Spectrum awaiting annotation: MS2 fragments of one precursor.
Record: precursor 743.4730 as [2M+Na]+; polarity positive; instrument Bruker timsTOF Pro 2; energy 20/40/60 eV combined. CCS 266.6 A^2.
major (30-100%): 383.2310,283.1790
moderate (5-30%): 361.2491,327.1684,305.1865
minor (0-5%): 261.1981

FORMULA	C21H32N2O3
SMILES	C1(C)(CNC(=O)OC(C)(C)C)CN(C(=O)Cc2cccc(C)c2)CC1C
NAME	tert-butyl N-{[(3R,4S)-3,4-dimethyl-1-[2-(3-methylphenyl)acetyl]pyrrolidin-3-yl]methyl}carbamate
